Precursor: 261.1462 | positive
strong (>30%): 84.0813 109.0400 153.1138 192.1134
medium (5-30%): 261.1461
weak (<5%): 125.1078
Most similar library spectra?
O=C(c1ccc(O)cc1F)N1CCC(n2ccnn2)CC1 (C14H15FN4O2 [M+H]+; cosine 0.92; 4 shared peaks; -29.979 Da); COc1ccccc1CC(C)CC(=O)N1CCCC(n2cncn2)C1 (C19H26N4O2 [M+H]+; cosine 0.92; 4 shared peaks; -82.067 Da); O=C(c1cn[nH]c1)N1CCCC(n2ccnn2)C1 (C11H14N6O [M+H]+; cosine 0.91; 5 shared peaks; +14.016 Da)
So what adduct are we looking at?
[M+H]+
Neutral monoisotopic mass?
260.1386
Possible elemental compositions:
C12H16N6O (+1.4 ppm), C6H18F2N6O3 (-7.4 ppm), C16H20O3 (-8.9 ppm); 14 CHNOPSFCl formulas within 10 ppm
Which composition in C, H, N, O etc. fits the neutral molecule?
C12H16N6O
What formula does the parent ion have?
C12H17N6O+
Assigned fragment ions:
192.1134 C10H14N3O+; 153.1138 C7H13N4+; 109.0400 C5H5N2O+; 84.0813 C5H10N+
Functional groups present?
amide; piperidine; pyrazole
SMILES:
Cc1[nH]ncc1C(=O)N1CCCC(n2ccnn2)C1
Assigned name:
1-(5-methyl-1H-pyrazole-4-carbonyl)-3-(1H-1,2,3-triazol-1-yl)piperidine
Instrument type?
Bruker timsTOF Pro 2
CE:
20 eV
CCS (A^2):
156.6
